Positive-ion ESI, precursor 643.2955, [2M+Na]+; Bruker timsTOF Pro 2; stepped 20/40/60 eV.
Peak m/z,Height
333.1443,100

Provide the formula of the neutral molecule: C16H18N6O
Label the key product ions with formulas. 333.1443 C16H18N6NaO+
